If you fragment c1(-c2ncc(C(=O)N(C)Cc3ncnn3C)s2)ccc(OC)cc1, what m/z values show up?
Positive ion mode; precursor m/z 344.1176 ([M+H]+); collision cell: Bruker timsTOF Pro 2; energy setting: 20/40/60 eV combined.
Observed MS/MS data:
96.0557:2(C4H6N3+) 103.0421:5 133.0529:50 146.0608:4 163.0218:3 175.0091:4 190.0330:100(C10H8NOS+) 192.0305:5 218.0280:91(C11H8NO2S+) 220.0251:5 344.1180:10(C16H18N5O2S+)
Collision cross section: 185.9
